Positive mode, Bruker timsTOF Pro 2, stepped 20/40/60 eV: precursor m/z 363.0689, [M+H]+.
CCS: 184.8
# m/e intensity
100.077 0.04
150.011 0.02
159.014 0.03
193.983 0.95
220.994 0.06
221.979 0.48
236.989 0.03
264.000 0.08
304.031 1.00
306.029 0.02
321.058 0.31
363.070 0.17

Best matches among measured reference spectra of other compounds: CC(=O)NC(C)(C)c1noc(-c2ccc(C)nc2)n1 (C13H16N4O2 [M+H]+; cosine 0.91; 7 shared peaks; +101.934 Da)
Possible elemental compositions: C16H15ClN4O2S (+3.3 ppm), C10H16F2N2O8S (+5.7 ppm), C16H12ClFN4O3 (+9.5 ppm); 153 CHNOPSFCl formulas within 10 ppm
Formula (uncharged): C16H15ClN4O2S
Suggested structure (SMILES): n1c(C(C)(C)NC(C)=O)noc1-c1cnc(-c2ccccc2Cl)s1
